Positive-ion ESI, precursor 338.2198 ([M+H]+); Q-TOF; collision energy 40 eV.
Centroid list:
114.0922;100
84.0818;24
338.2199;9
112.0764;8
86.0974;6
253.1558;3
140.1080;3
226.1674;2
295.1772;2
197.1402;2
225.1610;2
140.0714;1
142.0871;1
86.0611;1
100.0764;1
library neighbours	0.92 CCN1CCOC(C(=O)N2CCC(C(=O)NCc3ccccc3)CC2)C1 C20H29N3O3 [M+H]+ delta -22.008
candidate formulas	C16H27N5O3 (+3.4 ppm), C13H31N5O3S (-6.6 ppm), C16H30ClF2N3 (+8.6 ppm); 16 CHNOPSFCl formulas within 10 ppm
formula	C16H27N5O3
precursor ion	C16H28N5O3+
fragments	114.0922 C6H12NO+, 112.0764 C6H10NO+, 86.0974 C5H12N+, 84.0818 C5H10N+
diagnostic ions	84.0818 = tetrahydropyridinium (piperidine type)
groups	amide; tertiary amine; piperidine; morpholine
smiles	C1CC(c2nc(N(C)C)no2)CCN1C(=O)C1CN(CC)CCO1
name	5-[1-(4-ethylmorpholine-2-carbonyl)piperidin-4-yl]-N,N-dimethyl-1,2,4-oxadiazol-3-amine
